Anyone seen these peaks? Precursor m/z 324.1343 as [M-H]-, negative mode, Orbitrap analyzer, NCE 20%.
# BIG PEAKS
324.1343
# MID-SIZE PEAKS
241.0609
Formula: C18H19N3O3
Connectivity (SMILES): COc1ccc2nccc(C(=O)Nc3cc(C(C)(C)C)no3)c2c1
